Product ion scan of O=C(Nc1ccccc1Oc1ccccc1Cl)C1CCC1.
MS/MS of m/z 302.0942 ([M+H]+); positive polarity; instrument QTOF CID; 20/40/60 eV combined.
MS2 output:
Tall [>30%]: 93.0578 [C6H7N+] 220.0530 [C12H11ClNO+] 302.0948 [C17H17ClNO2+] | Medium [5-30%]: 83.0495 [C5H7O+] 108.0447 [C6H6NO+] 185.0835 [C12H11NO+] | Short [<5%]: 80.0498 [C5H6N+] 184.0768 [C12H10NO+] 284.0839 [C17H15ClNO+]
Ion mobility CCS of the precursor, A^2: 168.1
